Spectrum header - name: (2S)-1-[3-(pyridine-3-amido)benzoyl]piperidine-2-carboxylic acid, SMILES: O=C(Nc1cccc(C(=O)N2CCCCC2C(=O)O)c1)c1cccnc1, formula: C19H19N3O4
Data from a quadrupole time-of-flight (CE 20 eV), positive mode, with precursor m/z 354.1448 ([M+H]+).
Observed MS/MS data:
#m/z (Th), I(rel), Annotation
84.082, 5, C5H10N+
225.066, 100, C13H9N2O2+
308.141, 17, C18H18N3O2+
354.146, 23, C19H20N3O4+
CCS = 181.3
